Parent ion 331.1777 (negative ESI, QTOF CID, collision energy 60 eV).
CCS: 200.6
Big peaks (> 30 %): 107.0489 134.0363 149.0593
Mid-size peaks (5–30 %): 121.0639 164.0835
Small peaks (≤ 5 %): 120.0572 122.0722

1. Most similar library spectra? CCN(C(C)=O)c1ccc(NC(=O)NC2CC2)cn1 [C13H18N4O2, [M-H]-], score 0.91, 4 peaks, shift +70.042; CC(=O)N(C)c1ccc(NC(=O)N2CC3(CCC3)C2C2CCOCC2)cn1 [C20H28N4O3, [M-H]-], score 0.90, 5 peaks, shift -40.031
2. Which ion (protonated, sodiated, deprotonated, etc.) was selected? [M-H]-
3. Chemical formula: C17H24N4O3
4. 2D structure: C1COC2CCCC(NC(=O)Nc3ccc(N(C)C(C)=O)nc3)C12
5. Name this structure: N-methyl-N-(5-{[(octahydro-1-benzofuran-4-yl)carbamoyl]amino}pyridin-2-yl)acetamide
